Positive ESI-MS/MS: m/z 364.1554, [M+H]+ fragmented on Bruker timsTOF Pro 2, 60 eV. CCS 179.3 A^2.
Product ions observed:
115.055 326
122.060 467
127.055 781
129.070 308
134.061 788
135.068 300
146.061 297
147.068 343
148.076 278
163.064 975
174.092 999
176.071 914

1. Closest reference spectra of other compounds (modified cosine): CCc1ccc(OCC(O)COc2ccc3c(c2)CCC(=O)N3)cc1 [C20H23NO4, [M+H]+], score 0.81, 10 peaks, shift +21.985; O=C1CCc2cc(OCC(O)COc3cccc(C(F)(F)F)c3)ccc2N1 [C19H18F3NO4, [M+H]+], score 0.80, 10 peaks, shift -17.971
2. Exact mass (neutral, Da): 363.1471
3. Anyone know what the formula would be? C22H21NO4
4. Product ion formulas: 176.071 C10H10NO2+; 174.092 C11H12NO+; 163.064 C9H9NO2+; 134.061 C8H8NO+; 127.055 C10H7+
5. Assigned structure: O=C1CCc2cc(OCC(O)COc3ccc4ccccc4c3)ccc2N1
